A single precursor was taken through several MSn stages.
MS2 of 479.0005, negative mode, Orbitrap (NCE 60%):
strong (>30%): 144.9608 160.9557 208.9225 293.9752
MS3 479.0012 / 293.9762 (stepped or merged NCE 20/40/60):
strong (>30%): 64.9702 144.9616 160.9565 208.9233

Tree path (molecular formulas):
C18H18Cl3N2O5S-, minus C8H8ClNO2 gives C10H10Cl2NO3S-
Determine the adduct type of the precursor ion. [M+Cl]-
Proposed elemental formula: C18H18Cl2N2O5S
Structure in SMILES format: c1cc(NC(=O)c2cc(S(=O)(=O)N3CCOCC3)c(Cl)cc2Cl)ccc1OC
